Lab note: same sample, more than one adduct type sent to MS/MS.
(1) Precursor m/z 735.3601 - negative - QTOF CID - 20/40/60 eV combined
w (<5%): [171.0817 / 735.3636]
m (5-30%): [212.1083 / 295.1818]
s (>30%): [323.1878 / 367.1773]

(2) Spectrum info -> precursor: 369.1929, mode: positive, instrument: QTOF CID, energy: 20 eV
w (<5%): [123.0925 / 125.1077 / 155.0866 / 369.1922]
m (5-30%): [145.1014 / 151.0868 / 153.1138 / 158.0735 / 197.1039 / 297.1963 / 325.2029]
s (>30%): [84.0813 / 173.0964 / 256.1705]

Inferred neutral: 368.1837 from 735.3601 as [2M-H]-; 368.1856 from 369.1929 as [M+H]+
Formula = C20H24N4O3
Fragments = from the [2M-H]- precursor, 367.1773 C20H23N4O3-; 323.1878 C19H23N4O-; 212.1083 C14H14NO-
Smiles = Cc1ccc(C2CC2C(=O)N2CCCC(n3cc(C(=O)O)nn3)C2)cc1C
